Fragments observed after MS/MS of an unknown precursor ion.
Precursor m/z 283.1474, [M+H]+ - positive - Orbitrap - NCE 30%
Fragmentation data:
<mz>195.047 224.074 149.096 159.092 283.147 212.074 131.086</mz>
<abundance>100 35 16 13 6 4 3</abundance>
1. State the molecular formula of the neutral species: C14H22N2O2S
2. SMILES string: CC(N)CCNS(=O)(=O)c1ccc2c(c1)CCCC2
